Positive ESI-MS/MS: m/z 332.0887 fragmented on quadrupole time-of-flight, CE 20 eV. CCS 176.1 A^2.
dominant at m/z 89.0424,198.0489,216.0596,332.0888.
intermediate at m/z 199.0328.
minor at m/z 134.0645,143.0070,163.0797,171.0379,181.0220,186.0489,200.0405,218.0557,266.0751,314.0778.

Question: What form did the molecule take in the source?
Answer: [M+H]+
Question: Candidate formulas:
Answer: C15H19ClFNO2S (+1.6 ppm), C13H15F6NS (-4.6 ppm), C16H11F6N (+5.6 ppm), C12H14F5NO4 (-8.7 ppm); 72 CHNOPSFCl formulas within 10 ppm
Question: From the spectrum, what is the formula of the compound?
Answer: C15H19ClFNO2S
Question: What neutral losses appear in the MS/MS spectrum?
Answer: H2O (water) to 314.0778
Question: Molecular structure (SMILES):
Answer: CCC(SC)C(=O)NC1CCOC1c1ccc(Cl)c(F)c1
